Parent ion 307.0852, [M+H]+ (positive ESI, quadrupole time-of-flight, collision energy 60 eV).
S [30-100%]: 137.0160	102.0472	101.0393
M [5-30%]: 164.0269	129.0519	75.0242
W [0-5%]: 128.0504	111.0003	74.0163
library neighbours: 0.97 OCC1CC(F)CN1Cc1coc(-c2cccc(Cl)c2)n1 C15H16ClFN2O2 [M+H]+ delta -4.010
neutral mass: 306.0771
formula: C15H15ClN2O3
fragments: 164.0269 C9H7ClN+, 128.0504 C9H6N+, 111.0003 C6H4Cl+, 75.0242 C6H3+
groups: carboxylic acid; tertiary amine; benzene ring; pyrrolidine; aryl chloride
smiles: O=C(O)C1CCCN1Cc1coc(-c2cccc(Cl)c2)n1
